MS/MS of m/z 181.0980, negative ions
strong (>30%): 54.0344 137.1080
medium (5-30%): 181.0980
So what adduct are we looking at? [M-H]-. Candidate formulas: C9H14N2O2 (-1.4 ppm), C4H15ClN6 (+3.3 ppm). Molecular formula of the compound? C9H14N2O2. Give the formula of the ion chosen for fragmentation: C9H13N2O2-. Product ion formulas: 137.1080 C8H13N2-. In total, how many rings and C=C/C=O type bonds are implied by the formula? 4. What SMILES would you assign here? Cn1nc(C(C)(C)C)cc1C(=O)O. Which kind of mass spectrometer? Orbitrap ID-X. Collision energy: NCE 20%.
